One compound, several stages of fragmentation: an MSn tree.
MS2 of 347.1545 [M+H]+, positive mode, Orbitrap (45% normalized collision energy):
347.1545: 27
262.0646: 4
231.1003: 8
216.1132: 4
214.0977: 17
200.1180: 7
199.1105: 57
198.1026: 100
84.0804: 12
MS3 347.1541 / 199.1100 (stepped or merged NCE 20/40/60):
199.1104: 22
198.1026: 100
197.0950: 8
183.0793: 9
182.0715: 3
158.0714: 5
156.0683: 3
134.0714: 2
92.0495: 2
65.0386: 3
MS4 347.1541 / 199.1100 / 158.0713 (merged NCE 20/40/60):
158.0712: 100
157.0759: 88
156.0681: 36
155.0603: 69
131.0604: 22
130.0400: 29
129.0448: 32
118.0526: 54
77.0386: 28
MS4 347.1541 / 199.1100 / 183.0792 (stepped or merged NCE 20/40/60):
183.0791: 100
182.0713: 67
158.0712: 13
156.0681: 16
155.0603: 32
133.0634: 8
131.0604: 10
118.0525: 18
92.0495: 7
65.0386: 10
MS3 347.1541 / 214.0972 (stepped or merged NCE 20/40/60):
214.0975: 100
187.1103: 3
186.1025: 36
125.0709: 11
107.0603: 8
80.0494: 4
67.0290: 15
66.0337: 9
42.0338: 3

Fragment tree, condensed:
C17H23N4O2S+, minus C5H10NO2S gives C12H13N3+, minus C3H5 gives C9H8N3+
C17H23N4O2S+, minus C5H10NO2S gives C12H13N3+, minus CH4 gives C11H9N3+
formula	C17H22N4O2S
smiles	Cc1cc(C)nc(Nc2ccc(S(=O)(=O)N3CCCCC3)cc2)n1
